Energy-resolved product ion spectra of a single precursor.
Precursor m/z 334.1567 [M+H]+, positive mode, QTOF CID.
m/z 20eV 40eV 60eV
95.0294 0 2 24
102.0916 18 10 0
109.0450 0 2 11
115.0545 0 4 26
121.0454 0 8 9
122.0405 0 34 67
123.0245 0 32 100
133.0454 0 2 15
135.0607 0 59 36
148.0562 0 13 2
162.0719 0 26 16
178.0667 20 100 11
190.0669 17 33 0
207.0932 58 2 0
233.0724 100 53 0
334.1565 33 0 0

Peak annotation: 233.0724 C12H10FN2O2+, 207.0932 C11H12FN2O+, 190.0669 C11H9FNO+, 178.0667 C10H9FNO+, 162.0719 C10H9FN+, 148.0562 C9H7FN+, 109.0450 C7H6F+, 102.0916 C5H12NO+
Chemical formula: C17H20FN3O3
Canonical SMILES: O=C(NCCc1coc(-c2ccc(F)cc2)n1)NCC1CCOC1
Name: 3-{2-[2-(4-fluorophenyl)-1,3-oxazol-4-yl]ethyl}-1-[(oxolan-3-yl)methyl]urea
